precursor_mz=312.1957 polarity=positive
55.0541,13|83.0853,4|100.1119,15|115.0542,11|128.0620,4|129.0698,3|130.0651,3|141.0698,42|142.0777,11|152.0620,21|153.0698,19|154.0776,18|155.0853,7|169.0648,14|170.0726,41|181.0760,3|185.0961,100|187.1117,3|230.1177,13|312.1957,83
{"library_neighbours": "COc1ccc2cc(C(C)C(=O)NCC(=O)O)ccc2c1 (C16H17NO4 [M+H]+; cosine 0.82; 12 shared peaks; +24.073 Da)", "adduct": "[M+H]+", "formula": "C20H25NO2", "smiles": "COc1ccc2cc(C(C)C(=O)NC3CCCCC3)ccc2c1", "name": "N-cyclohexyl-2-(6-methoxy-2-naphthyl)propanamide", "instrument": "Orbitrap ID-X, MSn scans merged into one pseudo-MS2", "collision_energy": "NCE 20/30/40/60 merged"}
